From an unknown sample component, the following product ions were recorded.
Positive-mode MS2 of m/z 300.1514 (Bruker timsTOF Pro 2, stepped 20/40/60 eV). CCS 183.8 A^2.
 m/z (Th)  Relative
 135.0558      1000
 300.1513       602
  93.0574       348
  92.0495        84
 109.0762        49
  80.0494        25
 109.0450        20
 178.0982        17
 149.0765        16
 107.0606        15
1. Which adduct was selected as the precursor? [M+H]+
2. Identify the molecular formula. C17H18FN3O
3. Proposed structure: O=C(NCc1cccnc1)NC1CC(c2cccc(F)c2)C1
4. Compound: 1-[(pyridin-3-yl)methyl]-3-[(1r,3r)-3-(3-fluorophenyl)cyclobutyl]urea
